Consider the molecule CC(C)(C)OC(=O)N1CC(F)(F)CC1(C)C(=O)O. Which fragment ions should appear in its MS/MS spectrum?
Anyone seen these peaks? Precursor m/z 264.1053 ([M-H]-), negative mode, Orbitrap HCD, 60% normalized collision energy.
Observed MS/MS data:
41.9980:89.6 [CNO-]
57.0339:53.4 [C3H5O-]
73.0652:37.2
80.0498:18.6
98.0404:100.0
126.0352:26.0
144.0457:19.7
164.0520:8.5
